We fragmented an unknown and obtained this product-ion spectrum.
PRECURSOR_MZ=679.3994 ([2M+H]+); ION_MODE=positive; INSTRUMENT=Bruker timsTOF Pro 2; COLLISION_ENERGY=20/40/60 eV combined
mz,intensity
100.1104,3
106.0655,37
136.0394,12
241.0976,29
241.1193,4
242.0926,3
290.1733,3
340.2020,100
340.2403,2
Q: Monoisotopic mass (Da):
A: 339.1947
Q: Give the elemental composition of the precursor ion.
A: C40H51N6O4+
Q: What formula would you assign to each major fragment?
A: 340.2020 C20H26N3O2+; 241.0976 C14H13N2O2+; 106.0655 C7H8N+
Q: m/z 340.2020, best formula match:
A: C20H26N3O2+
Q: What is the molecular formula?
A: C20H25N3O2
Q: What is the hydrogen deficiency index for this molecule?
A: 10
Q: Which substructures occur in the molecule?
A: amide, tertiary amine, benzene ring, pyridine
Q: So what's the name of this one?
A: N-{4-[(azepan-1-yl)methyl]phenyl}-4-methyl-6-oxo-1,6-dihydropyridine-3-carboxamide
Q: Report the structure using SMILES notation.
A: Cc1cc(=O)[nH]cc1C(=O)Nc1ccc(CN2CCCCCC2)cc1
